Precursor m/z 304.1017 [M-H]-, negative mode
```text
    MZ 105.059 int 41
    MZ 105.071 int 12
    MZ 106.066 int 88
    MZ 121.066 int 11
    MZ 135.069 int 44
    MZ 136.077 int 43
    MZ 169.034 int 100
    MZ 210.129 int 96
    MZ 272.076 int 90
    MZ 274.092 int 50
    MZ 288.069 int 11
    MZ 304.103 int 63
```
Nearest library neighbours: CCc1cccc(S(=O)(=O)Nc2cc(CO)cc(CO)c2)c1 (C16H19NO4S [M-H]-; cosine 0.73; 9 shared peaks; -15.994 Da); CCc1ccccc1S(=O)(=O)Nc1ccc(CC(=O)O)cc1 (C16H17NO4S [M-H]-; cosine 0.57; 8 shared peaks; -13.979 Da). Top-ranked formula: C16H19NO3S. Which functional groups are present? alcohol; aniline nitrogen; sulfonamide; benzene ring. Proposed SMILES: CCc1cccc(S(=O)(=O)Nc2cccc(CCO)c2)c1. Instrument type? Bruker timsTOF Pro 2. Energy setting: 40 eV. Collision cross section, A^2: 173.3.
